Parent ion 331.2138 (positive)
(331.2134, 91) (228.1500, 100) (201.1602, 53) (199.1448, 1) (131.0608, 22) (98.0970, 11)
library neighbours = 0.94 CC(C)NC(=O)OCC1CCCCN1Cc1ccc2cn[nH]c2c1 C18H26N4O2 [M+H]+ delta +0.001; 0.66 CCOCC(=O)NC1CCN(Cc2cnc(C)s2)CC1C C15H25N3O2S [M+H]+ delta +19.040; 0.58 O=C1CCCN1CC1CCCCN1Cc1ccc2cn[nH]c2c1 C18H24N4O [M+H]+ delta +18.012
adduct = [M+H]+
neutral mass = 330.2056
candidate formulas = C16H31N2O3P (-2.1 ppm), C17H31ClN2O2 (-2.7 ppm), C18H26N4O2 (+2.9 ppm), C23H26N2 (-9.3 ppm); 19 CHNOPSFCl formulas within 10 ppm
formula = C18H26N4O2
smiles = CCCNC(=O)OCC1CCCCN1Cc1ccc2cn[nH]c2c1
name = {1-[(1H-indazol-6-yl)methyl]piperidin-2-yl}methyl N-propylcarbamate
instrument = Bruker timsTOF Pro 2
collision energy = 20 eV
ccs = 182.0
